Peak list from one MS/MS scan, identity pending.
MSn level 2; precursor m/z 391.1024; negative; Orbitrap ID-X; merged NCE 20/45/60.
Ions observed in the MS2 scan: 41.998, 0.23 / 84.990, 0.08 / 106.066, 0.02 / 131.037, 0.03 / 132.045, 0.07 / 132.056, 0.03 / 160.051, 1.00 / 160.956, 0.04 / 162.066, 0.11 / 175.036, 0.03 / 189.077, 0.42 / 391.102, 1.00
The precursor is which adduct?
[M-H]-
Exact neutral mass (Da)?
392.1096
Which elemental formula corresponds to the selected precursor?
C18H14F3N4O3-
For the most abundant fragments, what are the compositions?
132.056 C7H6N3-, 132.045 C8H6NO-, 84.990 CF3O-, 41.998 CNO-
Can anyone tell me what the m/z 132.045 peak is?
C8H6NO-
Neutral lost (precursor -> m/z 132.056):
C11H8F3NO3
Diagnostic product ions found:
41.998 = cyanate
Give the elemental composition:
C18H15F3N4O3
In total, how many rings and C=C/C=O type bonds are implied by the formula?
12
Substructure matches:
amide, benzene ring, pyrazole, pyrimidine, trifluoromethyl
Candidate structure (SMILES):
O=C(Cc1ccc(OC(F)(F)F)cc1)N1CCc2nc3cc[nH]n3c(=O)c2C1
